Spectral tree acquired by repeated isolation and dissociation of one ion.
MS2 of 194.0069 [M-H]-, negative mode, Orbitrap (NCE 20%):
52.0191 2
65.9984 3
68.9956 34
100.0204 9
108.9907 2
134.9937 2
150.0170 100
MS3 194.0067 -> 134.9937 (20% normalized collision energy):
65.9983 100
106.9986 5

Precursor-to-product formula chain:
C6H3F3NO3- -(C2H3O2)-> C4F3NO-
{"formula": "C6H4F3NO3", "smiles": "Cc1noc(C(F)(F)F)c1C(=O)O"}
